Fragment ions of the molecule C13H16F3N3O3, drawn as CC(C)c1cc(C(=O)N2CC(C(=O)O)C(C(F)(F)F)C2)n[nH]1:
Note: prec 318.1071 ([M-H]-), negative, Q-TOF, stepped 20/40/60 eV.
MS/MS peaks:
<pre>
318.1072=100 (C13H15F3N3O3-)
152.0828=76 (C7H10N3O-)
234.1042=52 (C12H13FN3O-)
254.1107=32 (C12H14F2N3O-)
214.0981=19 (C12H12N3O-)
134.0724=14 (C7H8N3-)
298.1002=12 (C13H14F2N3O3-)
258.0879=8 (C13H12N3O3-)
145.0406=7 (C8H5N2O-)
109.0764=5 (C6H9N2-)
274.1168=4 (C12H15F3N3O-)
119.0493=2
118.0414=2 (C6H4N3-)
164.0826=2 (C8H10N3O-)
213.0901=2
</pre>
CCS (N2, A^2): 169.2
